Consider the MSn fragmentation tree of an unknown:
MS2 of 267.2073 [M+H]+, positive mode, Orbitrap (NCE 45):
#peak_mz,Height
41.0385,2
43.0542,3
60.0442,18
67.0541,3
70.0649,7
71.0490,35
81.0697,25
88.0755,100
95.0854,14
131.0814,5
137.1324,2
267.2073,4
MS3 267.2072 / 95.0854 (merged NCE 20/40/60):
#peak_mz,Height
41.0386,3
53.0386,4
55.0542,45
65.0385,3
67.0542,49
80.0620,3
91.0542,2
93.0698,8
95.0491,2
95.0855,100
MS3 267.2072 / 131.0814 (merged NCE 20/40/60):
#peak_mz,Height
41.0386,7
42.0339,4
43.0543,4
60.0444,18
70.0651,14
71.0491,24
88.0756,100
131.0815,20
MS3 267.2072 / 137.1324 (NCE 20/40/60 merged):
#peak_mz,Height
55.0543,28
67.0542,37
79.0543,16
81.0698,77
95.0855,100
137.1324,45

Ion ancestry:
C15H27N2O2+, minus C8H16N2O2 gives C7H11+
C15H27N2O2+, minus C10H16 gives C5H11N2O2+
C15H27N2O2+, minus C5H10N2O2 gives C10H17+
- Empirical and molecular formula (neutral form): C15H26N2O2
- Deduced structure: O=C(NC1CCOC1)NC1CCC2CCCCC2C1
